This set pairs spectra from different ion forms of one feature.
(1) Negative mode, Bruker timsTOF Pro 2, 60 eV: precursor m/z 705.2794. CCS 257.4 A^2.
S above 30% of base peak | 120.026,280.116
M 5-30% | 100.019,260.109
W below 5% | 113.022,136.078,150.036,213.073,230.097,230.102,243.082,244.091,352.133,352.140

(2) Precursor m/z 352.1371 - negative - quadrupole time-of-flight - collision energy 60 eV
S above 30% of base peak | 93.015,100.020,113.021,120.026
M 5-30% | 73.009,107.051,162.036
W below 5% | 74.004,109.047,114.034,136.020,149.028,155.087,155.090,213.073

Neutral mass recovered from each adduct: 353.1433 from 705.2794 as [2M-H]-, 353.1444 from 352.1371 as [M-H]-.
Q: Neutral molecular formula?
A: C18H21F2NO4
Q: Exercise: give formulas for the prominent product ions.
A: from the [2M-H]- precursor, 280.116 C15H16F2NO2-, 260.109 C15H15FNO2-, 120.026 C7H3FN-
Q: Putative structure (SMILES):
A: N(CCC(=O)O)(Cc1cccc(F)c1F)C(=O)C1CC12CCOCC2
Q: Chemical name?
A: 3-{N-[(2,3-difluorophenyl)methyl]-1-{6-oxaspiro[2.5]octan-1-yl}formamido}propanoic acid
